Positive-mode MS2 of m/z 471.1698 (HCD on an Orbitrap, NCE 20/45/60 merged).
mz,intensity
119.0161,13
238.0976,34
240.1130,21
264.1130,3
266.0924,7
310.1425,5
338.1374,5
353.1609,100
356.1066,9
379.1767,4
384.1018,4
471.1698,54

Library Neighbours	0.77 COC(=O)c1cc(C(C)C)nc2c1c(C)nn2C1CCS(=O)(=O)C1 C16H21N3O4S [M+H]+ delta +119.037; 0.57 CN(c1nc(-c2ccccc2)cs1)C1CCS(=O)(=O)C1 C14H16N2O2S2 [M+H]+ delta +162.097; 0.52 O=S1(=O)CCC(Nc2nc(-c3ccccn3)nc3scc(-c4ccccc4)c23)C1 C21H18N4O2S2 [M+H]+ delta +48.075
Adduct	[M+H]+
Neutral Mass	470.1624
Candidate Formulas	C23H26N4O5S (+0.3 ppm), C17H24F5N6O2P (+1.4 ppm), C20H24F2N4O7 (+2.6 ppm), C14H33Cl2FN6O4S (-4.2 ppm), C22H28ClF5O3 (-4.7 ppm); 158 CHNOPSFCl formulas within 5 ppm
Formula	C23H26N4O5S
Fragments	353.1609 C19H21N4O3+, 240.1130 C14H14N3O+, 238.0976 C14H12N3O+
Rdbe	13
Smiles	Cc1nn(C2CCS(=O)(=O)C2)c2nc(-c3ccc(OC)cc3)cc(C(=O)N3CCOCC3)c12
